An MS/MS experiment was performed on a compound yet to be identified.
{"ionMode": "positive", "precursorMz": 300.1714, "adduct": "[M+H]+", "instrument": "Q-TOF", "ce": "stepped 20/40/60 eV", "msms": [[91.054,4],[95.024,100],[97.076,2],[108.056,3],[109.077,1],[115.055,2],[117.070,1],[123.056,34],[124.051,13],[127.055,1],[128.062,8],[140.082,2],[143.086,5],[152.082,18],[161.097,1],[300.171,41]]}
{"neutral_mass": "299.1634", "precursor_ion": "C17H22N3O2+", "fragments": "152.082 C7H10N3O+; 143.086 C11H11+; 128.062 C10H8+; 124.051 C5H6N3O+; 123.056 C6H7N2O+; 95.024 C4H3N2O+; 91.054 C7H7+", "diagnostic_ions": "91.054 = benzyl/tropylium", "formula": "C17H21N3O2", "rdbe": "9", "groups": "amide; benzene ring; pyrazole", "smiles": "CCn1nccc1C(=O)NCC1CCOC1c1ccccc1"}
